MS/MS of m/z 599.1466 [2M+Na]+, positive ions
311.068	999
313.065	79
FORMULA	C11H16N2O5S
PRECURSOR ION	C22H32N4NaO10S2+
INSTRUMENT	Bruker timsTOF Pro 2
COLLISION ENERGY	20 eV
CCS	239.9
